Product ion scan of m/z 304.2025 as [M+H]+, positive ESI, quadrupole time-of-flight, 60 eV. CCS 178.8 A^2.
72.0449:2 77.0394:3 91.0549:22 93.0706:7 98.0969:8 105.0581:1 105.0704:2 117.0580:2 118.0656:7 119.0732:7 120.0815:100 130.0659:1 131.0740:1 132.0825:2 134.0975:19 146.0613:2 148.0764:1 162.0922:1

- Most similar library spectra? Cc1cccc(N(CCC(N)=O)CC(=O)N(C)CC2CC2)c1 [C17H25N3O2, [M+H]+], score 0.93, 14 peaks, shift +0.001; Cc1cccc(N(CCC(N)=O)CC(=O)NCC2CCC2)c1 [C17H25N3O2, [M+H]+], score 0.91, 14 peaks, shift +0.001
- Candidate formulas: C17H25N3O2 (+1.8 ppm), C12H25F4N3O (+6.1 ppm), C14H29N3O2S (-9.3 ppm); 10 CHNOPSFCl formulas within 10 ppm
- MolecularFormula: C17H25N3O2
- Fragment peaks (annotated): 134.0975 C9H12N+; 120.0815 C8H10N+; 118.0656 C8H8N+; 98.0969 C6H12N+; 91.0549 C7H7+
- Which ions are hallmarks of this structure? 77.0394 = phenyl
- Compound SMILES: C(=O)(CN(CCC(N)=O)c1cccc(C)c1)NC1CCCC1
